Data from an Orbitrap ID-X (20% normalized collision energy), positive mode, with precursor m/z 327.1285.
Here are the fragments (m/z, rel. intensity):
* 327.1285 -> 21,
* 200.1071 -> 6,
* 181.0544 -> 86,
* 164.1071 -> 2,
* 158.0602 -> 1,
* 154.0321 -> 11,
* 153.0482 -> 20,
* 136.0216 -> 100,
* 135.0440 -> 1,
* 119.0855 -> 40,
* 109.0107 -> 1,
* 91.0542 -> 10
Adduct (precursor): [M+H]+. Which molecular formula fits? C17H18N4OS. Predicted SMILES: CCC(C(=O)NCc1cn(-c2cccs2)nn1)c1ccccc1.
